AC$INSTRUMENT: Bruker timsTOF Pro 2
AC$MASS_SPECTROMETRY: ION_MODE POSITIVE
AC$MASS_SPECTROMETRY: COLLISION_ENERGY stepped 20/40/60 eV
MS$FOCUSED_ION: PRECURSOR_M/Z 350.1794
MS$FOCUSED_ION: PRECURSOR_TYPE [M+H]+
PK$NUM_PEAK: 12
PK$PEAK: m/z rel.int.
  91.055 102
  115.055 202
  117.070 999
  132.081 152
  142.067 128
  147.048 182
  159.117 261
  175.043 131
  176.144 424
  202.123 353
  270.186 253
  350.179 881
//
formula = C19H27NO3S
smiles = C1(CC(=O)N2CCc3ccccc3C2CCC)(CS(C)(=O)=O)CC1
name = 2-[1-(methanesulfonylmethyl)cyclopropyl]-1-(1-propyl-1,2,3,4-tetrahydroisoquinolin-2-yl)ethan-1-one
